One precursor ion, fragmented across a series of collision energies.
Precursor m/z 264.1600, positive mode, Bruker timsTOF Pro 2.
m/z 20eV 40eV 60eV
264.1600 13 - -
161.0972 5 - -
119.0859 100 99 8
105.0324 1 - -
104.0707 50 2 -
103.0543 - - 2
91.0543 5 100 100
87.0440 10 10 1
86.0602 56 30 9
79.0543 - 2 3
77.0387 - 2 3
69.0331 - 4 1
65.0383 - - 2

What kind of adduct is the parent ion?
[M+H]+
Give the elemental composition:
C15H21NO3
2D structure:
O=C(CC(C)(C)c1ccccc1)NCCCC(=O)O
